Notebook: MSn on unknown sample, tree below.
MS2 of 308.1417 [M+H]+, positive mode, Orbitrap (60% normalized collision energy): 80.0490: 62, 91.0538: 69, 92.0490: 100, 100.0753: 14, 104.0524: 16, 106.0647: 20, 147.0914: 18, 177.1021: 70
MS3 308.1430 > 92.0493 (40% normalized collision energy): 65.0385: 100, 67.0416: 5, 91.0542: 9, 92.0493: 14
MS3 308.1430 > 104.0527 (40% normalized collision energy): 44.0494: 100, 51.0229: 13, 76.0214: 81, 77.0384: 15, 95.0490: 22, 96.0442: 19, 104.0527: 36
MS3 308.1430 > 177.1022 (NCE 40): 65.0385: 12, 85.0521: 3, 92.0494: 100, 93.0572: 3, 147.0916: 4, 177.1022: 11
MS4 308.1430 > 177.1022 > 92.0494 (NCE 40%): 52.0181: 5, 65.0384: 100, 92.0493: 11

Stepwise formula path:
C15H22N3O2S+ -(C9H16N2O2S)-> C6H6N+
C15H22N3O2S+ -(C11H12N2O2)-> C4H10NS+
C15H22N3O2S+ -(C5H9NOS)-> C10H13N2O+ -(C4H7NO)-> C6H6N+
Question: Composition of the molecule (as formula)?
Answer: C15H21N3O2S
Question: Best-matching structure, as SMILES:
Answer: O=C(C1CN(Cc2ccncc2)CCO1)N1CCSCC1
